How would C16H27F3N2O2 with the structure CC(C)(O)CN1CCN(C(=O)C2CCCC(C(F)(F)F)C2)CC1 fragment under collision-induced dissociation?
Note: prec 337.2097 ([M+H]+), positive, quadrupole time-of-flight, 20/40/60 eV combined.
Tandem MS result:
85.045 = 2 C5H6F+
91.054 = 6 C7H7+
98.096 = 10 C6H12N+
103.035 = 3 C5H5F2+
109.045 = 14 C7H6F+
111.061 = 28 C7H8F+
112.112 = 2 C7H14N+
131.067 = 39 C7H9F2+
141.139 = 30 C8H17N2+
151.073 = 12 C7H10F3+
159.150 = 4 C8H19N2O+
222.111 = 2 C10H15F3NO+
248.126 = 20 C12H17F3NO+
276.157 = 6 C14H21F3NO+
319.200 = 40 C16H26F3N2O+
337.210 = 100 C16H28F3N2O2+
